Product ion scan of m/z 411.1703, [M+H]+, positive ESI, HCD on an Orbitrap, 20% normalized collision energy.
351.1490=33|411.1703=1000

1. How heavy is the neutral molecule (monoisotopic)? 410.1630
2. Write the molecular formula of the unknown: C26H22N2O3
3. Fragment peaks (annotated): 351.1490 C24H19N2O+
4. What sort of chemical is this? Amino acids, peptides, and analogues
5. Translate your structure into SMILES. COC(=O)C(Cc1ccccc1)NC(=O)c1cc(-c2ccccc2)nc2ccccc12
